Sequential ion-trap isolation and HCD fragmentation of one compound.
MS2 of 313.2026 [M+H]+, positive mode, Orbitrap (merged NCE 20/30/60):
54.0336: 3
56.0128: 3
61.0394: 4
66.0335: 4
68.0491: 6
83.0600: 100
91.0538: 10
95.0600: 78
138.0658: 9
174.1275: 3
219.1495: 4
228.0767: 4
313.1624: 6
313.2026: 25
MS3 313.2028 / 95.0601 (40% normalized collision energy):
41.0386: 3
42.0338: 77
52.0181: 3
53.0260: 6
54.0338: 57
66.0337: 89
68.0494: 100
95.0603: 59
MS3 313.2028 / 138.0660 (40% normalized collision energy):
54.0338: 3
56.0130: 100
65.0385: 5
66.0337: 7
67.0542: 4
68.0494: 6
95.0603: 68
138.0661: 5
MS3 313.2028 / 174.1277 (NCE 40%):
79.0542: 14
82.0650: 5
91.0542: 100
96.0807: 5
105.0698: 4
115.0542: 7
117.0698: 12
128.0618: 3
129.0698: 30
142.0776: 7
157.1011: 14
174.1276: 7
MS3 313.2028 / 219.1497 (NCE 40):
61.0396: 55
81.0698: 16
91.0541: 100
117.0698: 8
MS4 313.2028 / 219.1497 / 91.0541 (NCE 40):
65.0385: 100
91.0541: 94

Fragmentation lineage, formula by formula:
C18H25N4O+, minus C13H18N2O gives C5H7N2+
C18H25N4O+, minus C12H17N gives C6H8N3O+
C18H25N4O+, minus C6H9N3O gives C12H16N+
C18H25N4O+, minus C5H6N2 gives C13H19N2O+, minus C6H12N2O gives C7H7+
formula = C18H24N4O
name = 3-[(3-methyl-1H-pyrazol-4-yl)methyl]-1-(4-phenylcyclohexyl)urea
smiles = Cc1[nH]ncc1CNC(=O)NC1CCC(c2ccccc2)CC1
